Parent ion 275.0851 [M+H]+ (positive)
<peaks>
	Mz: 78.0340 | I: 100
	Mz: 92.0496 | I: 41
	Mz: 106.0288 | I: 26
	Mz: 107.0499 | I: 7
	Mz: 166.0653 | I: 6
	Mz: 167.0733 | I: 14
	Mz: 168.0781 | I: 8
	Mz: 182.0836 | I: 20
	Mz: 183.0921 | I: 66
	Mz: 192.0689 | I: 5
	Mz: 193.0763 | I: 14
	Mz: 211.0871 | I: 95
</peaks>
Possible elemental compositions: C14H14N2O2S (+0.8 ppm), C7H14N8S2 (-1.7 ppm), C9H9F3N6O (-4.3 ppm), C10H14N2O7 (-8.3 ppm), C9H20FO4PS (-9.4 ppm); 41 CHNOPSFCl formulas within 10 ppm
Candidate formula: C14H14N2O2S
Propose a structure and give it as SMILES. c1ccc(C(=O)Nc2ccccc2CS(C)=O)nc1
Instrument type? Bruker timsTOF Pro 2
Which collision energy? 40 eV
CCS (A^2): 157.6
